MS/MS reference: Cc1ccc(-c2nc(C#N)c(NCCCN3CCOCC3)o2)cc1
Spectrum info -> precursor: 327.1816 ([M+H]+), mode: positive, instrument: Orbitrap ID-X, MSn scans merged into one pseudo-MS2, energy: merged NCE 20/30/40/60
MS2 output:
mz,intensity
56.0130,15
56.0494,7
70.0650,5
89.0384,4
90.0463,8
100.0755,33
102.0911,6
103.0539,4
116.0493,5
117.0571,15
118.0650,7
119.0489,4
126.0911,8
128.1068,23
155.0600,18
157.0759,20
171.1127,88
183.0552,6
240.1131,33
327.1811,100
